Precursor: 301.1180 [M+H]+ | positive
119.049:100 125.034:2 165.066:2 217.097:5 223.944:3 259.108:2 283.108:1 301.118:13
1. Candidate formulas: C16H16N2O4 (-0.9 ppm), C9H16N8O2S (-3.2 ppm), C10H25N2O2PS2 (+4.1 ppm), C10H22Cl2N4O2 (-4.2 ppm); 22 CHNOPSFCl formulas within 5 ppm
2. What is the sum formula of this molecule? C16H16N2O4
3. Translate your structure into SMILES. CC(=NNC(=O)c1cccc(C)c1)c1c(O)cc(C)oc1=O
4. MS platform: Orbitrap ID-X
5. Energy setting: NCE 15%
